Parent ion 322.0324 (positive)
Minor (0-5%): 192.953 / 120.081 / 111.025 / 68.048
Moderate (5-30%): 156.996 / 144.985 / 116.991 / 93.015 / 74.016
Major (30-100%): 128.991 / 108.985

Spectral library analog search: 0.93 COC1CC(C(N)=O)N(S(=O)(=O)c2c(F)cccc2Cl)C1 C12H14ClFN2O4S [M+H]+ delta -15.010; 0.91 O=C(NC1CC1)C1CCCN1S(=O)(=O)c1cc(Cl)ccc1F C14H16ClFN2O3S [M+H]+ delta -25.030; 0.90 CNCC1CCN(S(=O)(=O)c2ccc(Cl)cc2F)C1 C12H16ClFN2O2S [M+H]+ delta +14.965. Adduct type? [M+H]+. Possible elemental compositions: C9H14ClF2NO5S (+0.6 ppm), C12H13ClFNO4S (+4.2 ppm), C16H7F4NS (+5.0 ppm), C14H12NO4PS (+8.3 ppm), C13H5F6NO2 (+8.3 ppm); 86 CHNOPSFCl formulas within 10 ppm. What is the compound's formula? C12H13ClFNO4S. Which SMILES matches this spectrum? O=C(O)CN(C1CCC1)S(=O)(=O)c1ccc(F)cc1Cl. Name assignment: 2-(N-cyclobutyl-2-chloro-4-fluorobenzenesulfonamido)acetic acid. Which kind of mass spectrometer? Bruker timsTOF Pro 2. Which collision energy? 60 eV.
